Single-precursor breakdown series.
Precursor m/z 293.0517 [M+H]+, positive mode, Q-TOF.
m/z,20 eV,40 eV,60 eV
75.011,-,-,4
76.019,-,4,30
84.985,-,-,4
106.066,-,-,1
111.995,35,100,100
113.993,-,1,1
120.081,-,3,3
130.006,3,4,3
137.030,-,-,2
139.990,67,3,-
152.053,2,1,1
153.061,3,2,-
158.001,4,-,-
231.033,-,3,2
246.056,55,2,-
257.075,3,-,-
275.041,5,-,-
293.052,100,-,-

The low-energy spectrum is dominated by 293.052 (C14H14ClN2OS+), the high-energy spectrum by 111.995 (C5H3ClN+).
Fragment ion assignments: 246.056 C13H11ClN2O+, 139.990 C6H3ClNO+, 111.995 C5H3ClN+, 76.019 C5H2N+
Q: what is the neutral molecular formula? C14H13ClN2OS
What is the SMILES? CSc1cccc(N(C)C(=O)c2cc(Cl)ccn2)c1
Name: 4-chloro-N-methyl-N-[3-(methylsulfanyl)phenyl]pyridine-2-carboxamide
